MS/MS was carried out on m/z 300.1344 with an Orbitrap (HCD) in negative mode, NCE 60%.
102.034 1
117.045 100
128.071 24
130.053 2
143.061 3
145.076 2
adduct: [M-H]-
formula: C16H19N3O3
smiles: CC(C(=O)N1CCC(C(=O)O)CC1)n1cnc2ccccc21
